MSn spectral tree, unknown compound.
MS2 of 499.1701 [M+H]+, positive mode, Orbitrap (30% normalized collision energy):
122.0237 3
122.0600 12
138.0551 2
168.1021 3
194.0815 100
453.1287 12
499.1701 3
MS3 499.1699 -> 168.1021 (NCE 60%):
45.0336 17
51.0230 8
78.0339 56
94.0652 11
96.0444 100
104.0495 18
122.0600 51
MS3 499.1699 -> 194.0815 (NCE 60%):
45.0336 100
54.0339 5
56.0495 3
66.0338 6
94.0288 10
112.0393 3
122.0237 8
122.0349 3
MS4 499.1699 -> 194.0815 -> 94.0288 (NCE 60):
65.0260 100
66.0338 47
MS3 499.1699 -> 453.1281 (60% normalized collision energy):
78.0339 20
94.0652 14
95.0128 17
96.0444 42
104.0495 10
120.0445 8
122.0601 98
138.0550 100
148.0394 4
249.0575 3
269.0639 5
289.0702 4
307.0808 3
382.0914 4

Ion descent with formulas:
C24H22F3N6O3+ -(C15H8F3N5O)-> C9H14NO2+
C24H22F3N6O3+ -(C14H10F3N5)-> C10H12NO3+ -(C5H8O2)-> C5H4NO+
C24H22F3N6O3+ -(C2H6O)-> C22H16F3N6O2+
{"formula": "C24H21F3N6O3", "smiles": "c1(C(=O)Nc2ccc(-n3nc(-c4cccnc4)cc3C(F)(F)F)cn2)ccc(=O)n(CCOCC)c1"}
